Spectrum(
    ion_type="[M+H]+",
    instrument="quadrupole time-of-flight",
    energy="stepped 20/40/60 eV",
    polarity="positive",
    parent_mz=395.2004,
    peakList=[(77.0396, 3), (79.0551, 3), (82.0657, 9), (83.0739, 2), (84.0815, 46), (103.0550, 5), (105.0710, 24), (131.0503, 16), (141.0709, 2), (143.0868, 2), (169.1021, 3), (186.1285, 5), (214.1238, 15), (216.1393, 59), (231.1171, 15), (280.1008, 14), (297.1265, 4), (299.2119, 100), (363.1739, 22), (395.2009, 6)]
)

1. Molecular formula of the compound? C20H30N2O4S
2. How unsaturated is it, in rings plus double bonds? 7
3. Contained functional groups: amide; methoxy; sulfonamide; benzene ring; piperidine
4. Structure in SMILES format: COCc1cccc(CC(=O)N2CCCC(S(=O)(=O)NC3CCCC3)C2)c1
